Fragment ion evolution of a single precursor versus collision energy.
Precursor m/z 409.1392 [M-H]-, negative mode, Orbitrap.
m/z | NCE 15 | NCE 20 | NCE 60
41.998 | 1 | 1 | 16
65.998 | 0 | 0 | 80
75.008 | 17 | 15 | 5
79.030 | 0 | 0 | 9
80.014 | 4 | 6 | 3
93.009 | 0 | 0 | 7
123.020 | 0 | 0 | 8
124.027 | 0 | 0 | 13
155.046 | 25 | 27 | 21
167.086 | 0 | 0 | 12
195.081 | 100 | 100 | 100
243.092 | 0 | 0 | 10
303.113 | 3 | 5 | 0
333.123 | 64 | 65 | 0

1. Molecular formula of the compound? C22H22N2O6
2. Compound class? Benzene and substituted derivatives / Diphenylmethanes
3. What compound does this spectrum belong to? Darusentan
4. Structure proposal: COc1cc(OC)nc(OC(C(=O)O)C(OC)(c2ccccc2)c2ccccc2)n1
